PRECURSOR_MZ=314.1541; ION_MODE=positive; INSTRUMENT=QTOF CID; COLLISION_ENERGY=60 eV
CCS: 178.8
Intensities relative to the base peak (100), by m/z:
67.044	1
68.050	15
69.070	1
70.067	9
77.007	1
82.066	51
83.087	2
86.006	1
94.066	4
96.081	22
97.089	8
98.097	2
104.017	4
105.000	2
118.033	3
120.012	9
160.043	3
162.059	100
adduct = [M+H]+
neutral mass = 313.1460
precursor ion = C14H24N3O3S+
fragments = 162.059 C6H12NO2S+; 96.081 C6H10N+; 82.066 C5H8N+; 70.067 C4H8N+; 68.050 C4H6N+
formula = C14H23N3O3S
rdbe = 5
groups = tertiary amine
smiles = C1CCCC(c2nc(CN3CCS(=O)(=O)C(C)C3)no2)C1
